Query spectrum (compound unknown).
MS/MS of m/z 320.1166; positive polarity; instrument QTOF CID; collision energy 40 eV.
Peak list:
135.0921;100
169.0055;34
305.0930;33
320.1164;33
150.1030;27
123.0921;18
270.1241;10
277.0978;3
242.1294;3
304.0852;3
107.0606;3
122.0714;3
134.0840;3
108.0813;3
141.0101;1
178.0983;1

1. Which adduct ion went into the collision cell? [M+H]+
2. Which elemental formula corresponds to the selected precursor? C16H19ClN3O2+
3. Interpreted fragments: 305.0930 C15H16ClN3O2+, 304.0852 C15H15ClN3O2+, 270.1241 C15H16N3O2+, 242.1294 C14H16N3O+, 169.0055 C8H6ClO2+, 150.1030 C8H12N3+, 135.0921 C8H11N2+, 123.0921 C7H11N2+
4. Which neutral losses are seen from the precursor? CH3 (a methyl radical) to 305.0930
5. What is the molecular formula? C16H18ClN3O2
6. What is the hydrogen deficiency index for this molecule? 9
7. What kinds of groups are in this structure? amide, methoxy, benzene ring, imidazole, aryl chloride
8. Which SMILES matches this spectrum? COc1ccc(C(=O)NCc2cnc3n2CCCC3)cc1Cl
